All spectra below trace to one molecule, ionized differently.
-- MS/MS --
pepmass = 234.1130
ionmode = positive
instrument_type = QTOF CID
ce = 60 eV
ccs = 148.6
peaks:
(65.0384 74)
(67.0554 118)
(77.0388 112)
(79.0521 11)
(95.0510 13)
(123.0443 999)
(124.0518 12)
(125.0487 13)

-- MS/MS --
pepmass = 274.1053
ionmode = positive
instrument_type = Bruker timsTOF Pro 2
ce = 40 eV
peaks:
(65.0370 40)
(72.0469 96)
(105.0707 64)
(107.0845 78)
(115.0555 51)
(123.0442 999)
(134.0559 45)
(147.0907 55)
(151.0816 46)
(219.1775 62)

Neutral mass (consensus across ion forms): 251.1163 from 234.1130 as [M+H-H2O]+; 251.1161 from 274.1053 as [M+Na]+
formula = C13H17NO4
fragments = from the [M+H-H2O]+ precursor, 123.0443 C7H7O2+, 77.0388 C6H5+, 67.0554 C5H7+, 65.0384 C5H5+
smiles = Cc1cc(C)c(C(=O)N2CCCC2CC(=O)O)o1
name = 2-[1-(3,5-dimethylfuran-2-carbonyl)pyrrolidin-2-yl]acetic acid
